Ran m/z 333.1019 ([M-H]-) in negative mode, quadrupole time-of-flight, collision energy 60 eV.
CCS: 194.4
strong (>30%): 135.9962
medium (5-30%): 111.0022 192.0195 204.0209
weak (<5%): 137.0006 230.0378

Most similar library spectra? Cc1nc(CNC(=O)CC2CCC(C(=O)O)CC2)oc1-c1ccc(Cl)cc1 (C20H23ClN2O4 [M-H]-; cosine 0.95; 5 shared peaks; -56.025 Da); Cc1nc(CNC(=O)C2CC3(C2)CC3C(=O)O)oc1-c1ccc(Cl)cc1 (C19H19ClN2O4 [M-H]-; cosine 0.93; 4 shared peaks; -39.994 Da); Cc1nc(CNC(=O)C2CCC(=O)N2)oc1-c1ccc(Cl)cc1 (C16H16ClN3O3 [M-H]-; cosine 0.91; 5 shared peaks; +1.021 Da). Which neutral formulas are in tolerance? C12H16F2N4O5 (+0.9 ppm), C17H19ClN2O3 (+2.3 ppm), C12H24F2O4S2 (+2.3 ppm), C14H19FO8 (+8.3 ppm); 81 CHNOPSFCl formulas within 10 ppm. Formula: C17H19ClN2O3. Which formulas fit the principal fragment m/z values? 230.0378 C13H9ClNO-; 204.0209 C11H7ClNO-; 111.0022 C6H4Cl-. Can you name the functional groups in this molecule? carboxylic acid; tertiary amine; benzene ring; piperidine; aryl chloride. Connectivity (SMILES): Cc1nc(CN2CCCCC2C(=O)O)oc1-c1ccc(Cl)cc1.
